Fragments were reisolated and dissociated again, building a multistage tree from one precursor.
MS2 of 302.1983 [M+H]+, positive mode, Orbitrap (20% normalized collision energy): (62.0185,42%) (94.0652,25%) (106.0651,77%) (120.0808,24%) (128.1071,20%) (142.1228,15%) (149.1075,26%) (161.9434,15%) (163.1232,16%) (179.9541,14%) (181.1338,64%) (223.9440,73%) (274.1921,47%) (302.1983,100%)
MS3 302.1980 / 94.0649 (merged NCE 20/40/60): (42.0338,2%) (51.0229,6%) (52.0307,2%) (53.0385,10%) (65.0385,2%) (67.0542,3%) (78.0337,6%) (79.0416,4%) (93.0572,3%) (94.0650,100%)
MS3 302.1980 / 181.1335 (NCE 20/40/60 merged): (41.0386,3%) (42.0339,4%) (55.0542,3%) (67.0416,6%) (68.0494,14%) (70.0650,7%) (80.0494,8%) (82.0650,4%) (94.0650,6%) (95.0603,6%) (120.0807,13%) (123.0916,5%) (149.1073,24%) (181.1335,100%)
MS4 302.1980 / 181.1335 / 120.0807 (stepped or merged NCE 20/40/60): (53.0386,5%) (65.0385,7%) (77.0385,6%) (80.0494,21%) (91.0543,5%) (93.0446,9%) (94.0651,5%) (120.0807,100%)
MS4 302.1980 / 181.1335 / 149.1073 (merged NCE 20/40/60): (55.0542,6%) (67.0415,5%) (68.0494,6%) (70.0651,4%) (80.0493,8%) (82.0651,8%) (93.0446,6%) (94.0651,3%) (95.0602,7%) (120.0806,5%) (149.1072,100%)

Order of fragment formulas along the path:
C16H24N5O+, minus C10H16N4O gives C6H8N+
Question: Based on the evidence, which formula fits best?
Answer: C16H23N5O
Question: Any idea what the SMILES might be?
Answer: c1cccnc1CCn1cc(CN2CCC(OC)CC2)nn1
